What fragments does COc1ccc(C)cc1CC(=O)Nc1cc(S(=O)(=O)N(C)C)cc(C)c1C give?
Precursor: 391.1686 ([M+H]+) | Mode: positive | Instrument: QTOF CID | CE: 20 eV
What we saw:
Mass	abundance (%)	label
135.0810	100	C9H11O+
391.1697	37	C20H27N2O4S+
229.1013	22
254.1549	10	C17H20NO+
346.1117	4	C18H20NO4S+
105.0703	2	C8H9+
CCS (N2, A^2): 200.1
